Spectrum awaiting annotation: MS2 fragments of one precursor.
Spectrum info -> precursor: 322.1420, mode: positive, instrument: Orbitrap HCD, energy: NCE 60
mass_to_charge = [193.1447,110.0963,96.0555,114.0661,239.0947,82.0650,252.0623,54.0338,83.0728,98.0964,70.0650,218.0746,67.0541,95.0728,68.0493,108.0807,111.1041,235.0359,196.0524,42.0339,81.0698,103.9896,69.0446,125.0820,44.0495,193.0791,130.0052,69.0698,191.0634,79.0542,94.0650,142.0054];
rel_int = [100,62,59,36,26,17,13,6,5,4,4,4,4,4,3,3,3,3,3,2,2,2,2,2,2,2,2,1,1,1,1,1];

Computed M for [M+H]+: 322.1420 - 1.0073 = 321.1347
Elemental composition C15H20ClN5O (-2.8 ppm, RDBE 8), picked from 21 formulas within 5 ppm.
Peak-by-peak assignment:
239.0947 C12H16ClN2O+, loss of C3H5N3
193.1447 C10H17N4+, loss of C5H4ClNO
110.0963 C7H12N+, loss of C8H9ClN4O
98.0964 C6H12N+, loss of C9H9ClN4O
96.0555 C4H6N3+, loss of C11H15ClN2O
83.0728 C5H9N+, loss of C10H12ClN4O
82.0650 C5H8N+, loss of C10H13ClN4O
70.0650 C4H8N+, loss of C11H13ClN4O
54.0338 C3H4N+, loss of C12H17ClN4O
Answer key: 3-chloro-4-({1-[(1-methyl-1H-1,2,4-triazol-5-yl)methyl]piperidin-4-yl}methoxy)pyridine (C15H20ClN5O); SMILES Cn1ncnc1CN1CCC(COc2ccncc2Cl)CC1
